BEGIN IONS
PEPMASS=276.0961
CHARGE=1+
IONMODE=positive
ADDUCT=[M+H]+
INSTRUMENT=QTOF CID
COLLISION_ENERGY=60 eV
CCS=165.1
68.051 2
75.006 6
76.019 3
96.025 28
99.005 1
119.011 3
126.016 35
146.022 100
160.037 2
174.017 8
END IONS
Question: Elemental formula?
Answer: C11H12F3N3O2
Question: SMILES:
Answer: O=C(NC1CNCC1O)c1ccc(C(F)(F)F)nc1
